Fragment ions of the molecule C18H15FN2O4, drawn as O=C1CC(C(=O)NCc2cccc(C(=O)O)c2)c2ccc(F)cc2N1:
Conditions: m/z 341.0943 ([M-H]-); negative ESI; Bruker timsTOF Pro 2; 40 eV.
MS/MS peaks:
190.0314 2
176.0349 2
164.0517 100
162.0365 39
149.0277 4
146.0409 30
144.0454 7
136.0570 8
134.0414 14
132.0451 6
